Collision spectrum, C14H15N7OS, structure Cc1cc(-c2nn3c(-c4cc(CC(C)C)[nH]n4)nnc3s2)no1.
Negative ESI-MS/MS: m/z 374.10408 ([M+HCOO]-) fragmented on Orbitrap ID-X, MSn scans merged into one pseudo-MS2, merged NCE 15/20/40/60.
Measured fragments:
44.99763 7
57.97551 13
66.00963 9
105.03327 24
107.02508 3
119.03626 5
120.04408 2
148.08793 77
162.09103 6
163.09885 7
188.09403 15
206.01399 7
247.07698 2
328.09848 100
